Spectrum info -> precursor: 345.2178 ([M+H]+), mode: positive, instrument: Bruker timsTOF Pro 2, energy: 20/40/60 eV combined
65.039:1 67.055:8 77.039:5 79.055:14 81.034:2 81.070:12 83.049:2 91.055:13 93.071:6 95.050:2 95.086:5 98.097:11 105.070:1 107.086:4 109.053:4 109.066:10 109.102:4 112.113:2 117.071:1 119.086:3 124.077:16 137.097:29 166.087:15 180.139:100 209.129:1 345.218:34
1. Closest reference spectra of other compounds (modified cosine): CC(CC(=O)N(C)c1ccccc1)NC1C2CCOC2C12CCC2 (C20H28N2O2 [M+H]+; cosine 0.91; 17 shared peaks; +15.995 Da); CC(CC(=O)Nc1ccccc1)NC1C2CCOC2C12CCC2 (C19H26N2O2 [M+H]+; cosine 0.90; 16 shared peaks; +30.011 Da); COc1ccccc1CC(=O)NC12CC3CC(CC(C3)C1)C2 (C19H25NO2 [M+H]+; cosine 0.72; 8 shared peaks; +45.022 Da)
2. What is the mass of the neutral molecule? 344.2100
3. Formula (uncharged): C20H28N2O3
4. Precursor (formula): C20H29N2O3+
5. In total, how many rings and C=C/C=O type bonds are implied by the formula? 8
6. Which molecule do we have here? N-(2-methoxyphenyl)-3-({4-oxaspiro[bicyclo[3.2.0]heptane-6,1'-cyclobutan]-7-yl}amino)butanamide
7. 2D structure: COc1ccccc1NC(=O)CC(C)NC1C2CCOC2C12CCC2
